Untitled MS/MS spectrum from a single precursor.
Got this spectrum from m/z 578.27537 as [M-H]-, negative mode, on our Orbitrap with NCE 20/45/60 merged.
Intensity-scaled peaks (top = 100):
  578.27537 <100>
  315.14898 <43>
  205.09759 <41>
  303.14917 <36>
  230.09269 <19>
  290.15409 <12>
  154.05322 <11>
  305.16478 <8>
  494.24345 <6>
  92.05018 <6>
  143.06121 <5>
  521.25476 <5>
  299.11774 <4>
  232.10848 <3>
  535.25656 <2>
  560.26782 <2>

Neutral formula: C34H37N5O4
Resolved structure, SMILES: Cc1c(NC(=O)c2ccc(C(C)(C)C)cc2)cccc1-c1cn(C)c(=O)c(Nc2ccc(C(=O)N3CCOCC3)cc2)n1
